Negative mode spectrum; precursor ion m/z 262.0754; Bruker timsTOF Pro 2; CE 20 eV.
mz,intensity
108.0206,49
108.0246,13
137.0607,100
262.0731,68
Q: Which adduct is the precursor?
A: [M-H]-
Q: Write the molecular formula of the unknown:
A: C13H14ClN3O
Q: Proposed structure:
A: CCC(=O)Nc1cnn(Cc2ccc(Cl)cc2)c1
Q: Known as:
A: N-{1-[(4-chlorophenyl)methyl]-1H-pyrazol-4-yl}propanamide
